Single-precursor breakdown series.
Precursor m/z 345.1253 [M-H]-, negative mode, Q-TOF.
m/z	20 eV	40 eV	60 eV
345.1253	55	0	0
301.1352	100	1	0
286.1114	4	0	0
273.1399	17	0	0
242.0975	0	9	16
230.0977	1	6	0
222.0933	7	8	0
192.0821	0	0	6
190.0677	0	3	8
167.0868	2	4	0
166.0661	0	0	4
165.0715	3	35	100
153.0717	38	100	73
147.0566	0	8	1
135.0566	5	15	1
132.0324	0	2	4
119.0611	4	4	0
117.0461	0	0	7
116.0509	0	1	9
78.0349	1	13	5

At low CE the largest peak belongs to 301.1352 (C20H17N2O-); by high CE, 165.0715 (C13H9-) is largest.
FRAGMENTS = 301.1352 C20H17N2O-, 273.1399 C19H17N2-, 165.0715 C13H9-, 153.0717 C12H9-, 135.0566 C7H7N2O-, 78.0349 C5H4N-
FORMULA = C21H18N2O3
NAME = 6-[({[1,1'-biphenyl]-2-yl}methyl)(methyl)carbamoyl]pyridine-3-carboxylic acid
SMILES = CN(Cc1ccccc1-c1ccccc1)C(=O)c1ccc(C(=O)O)cn1
